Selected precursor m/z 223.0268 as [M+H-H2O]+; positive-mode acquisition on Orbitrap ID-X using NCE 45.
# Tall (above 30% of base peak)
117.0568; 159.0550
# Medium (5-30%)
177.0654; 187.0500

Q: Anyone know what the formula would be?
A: C10H9ClN2O3
Q: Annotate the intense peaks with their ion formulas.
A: 187.0500 C10H7N2O2+; 159.0550 C9H7N2O+; 117.0568 C8H7N+
Q: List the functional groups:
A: carboxylic acid; urea; benzene ring; aryl chloride
Q: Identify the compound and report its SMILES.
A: O=C(O)c1ccc(Cl)c(N2CCNC2=O)c1
